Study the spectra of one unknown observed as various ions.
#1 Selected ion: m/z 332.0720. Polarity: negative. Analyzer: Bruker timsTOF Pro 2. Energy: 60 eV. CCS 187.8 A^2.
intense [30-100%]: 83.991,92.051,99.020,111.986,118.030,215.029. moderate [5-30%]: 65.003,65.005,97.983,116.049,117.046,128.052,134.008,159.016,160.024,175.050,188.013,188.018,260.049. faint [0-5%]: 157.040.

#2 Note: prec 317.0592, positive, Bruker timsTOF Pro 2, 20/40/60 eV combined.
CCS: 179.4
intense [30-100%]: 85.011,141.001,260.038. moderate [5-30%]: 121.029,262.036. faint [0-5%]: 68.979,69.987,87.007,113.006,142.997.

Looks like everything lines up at 333.0793 from 332.0720 as [M-H]-; 333.0785 from 317.0592 as [M+H-NH3]+ neutral.
Which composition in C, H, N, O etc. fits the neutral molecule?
C15H15N3O4S
What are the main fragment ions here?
from the [M+H-NH3]+ precursor, 260.038 C13H10NO3S+, 141.001 C6H5O2S+, 113.006 C5H5OS+, 85.011 C4H5S+
Which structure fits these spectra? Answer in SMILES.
CSc1ccc(C(=O)Nc2ccc(C(=O)NCC(N)=O)cc2)o1
